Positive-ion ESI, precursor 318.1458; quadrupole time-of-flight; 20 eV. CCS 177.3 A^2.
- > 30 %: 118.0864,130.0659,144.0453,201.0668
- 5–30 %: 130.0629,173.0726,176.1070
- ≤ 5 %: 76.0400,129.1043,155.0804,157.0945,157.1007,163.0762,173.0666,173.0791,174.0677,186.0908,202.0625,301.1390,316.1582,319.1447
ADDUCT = [M+H]+
PRECURSOR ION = C16H20N3O4+
FRAGMENTS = 201.0668 C11H9N2O2+; 173.0726 C10H9N2O+; 144.0453 C9H6NO+; 118.0864 C5H12NO2+; 76.0400 C2H6NO2+
FORMULA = C16H19N3O4
GROUPS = carboxylic acid, amide, benzene ring, indole
SMILES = CC(C)N(CC(=O)O)C(=O)CNC(=O)c1cc2ccccc2[nH]1
